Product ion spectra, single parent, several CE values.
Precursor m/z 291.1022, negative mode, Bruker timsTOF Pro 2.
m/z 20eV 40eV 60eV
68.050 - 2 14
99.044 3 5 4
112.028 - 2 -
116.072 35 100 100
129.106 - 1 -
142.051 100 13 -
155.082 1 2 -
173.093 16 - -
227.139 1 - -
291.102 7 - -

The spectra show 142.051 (C6H8NO3-) as the strongest signal at low energy, with 116.072 (C5H10NO2-) taking its place at high energy.
adduct: [M-H]-
fragments: 173.093 C7H13N2O3-; 142.051 C6H8NO3-; 116.072 C5H10NO2-; 68.050 C4H6N-
formula: C11H20N2O5S
smiles: CC(C)C(NC(=O)N(C)C1CCS(=O)(=O)C1)C(=O)O
